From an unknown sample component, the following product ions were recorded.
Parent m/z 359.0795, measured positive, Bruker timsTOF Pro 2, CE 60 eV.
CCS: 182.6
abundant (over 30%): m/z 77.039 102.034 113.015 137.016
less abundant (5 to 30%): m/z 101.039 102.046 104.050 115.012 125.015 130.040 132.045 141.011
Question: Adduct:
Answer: [M+H]+
Question: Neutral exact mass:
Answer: 358.0720
Question: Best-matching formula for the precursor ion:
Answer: C18H16ClN2O4+
Question: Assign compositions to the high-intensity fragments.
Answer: 137.016 C8H6Cl+, 132.045 C8H6NO+, 113.015 C6H6Cl+, 104.050 C7H6N+, 102.046 C8H6+, 102.034 C7H4N+, 101.039 C8H5+, 77.039 C6H5+
Question: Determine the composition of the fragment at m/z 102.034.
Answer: C7H4N+
Question: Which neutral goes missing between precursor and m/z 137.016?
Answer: C10H10N2O4
Question: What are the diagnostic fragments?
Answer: 125.015 = chlorobenzyl; 77.039 = phenyl
Question: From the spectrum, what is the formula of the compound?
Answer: C18H15ClN2O4
Question: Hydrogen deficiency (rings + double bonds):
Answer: 12
Question: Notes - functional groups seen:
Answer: carboxylic acid; amide; nitrile; benzene ring; aryl chloride
Question: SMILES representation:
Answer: N#Cc1ccc(OCC(=O)NC(CC(=O)O)c2ccccc2Cl)cc1
